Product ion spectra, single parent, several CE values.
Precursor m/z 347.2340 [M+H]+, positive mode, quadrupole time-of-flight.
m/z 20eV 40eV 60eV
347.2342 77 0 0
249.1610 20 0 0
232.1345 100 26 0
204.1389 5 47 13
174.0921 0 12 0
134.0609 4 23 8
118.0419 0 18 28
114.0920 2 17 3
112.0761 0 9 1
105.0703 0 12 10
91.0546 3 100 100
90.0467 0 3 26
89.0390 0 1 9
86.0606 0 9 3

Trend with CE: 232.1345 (C14H18NO2+) dominant early, 91.0546 (C7H7+) dominant late.
{"formula": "C20H30N2O3", "smiles": "CC1CN(C(=O)c2ccc(CNC3CCOCC3C)cc2)CC(C)O1"}
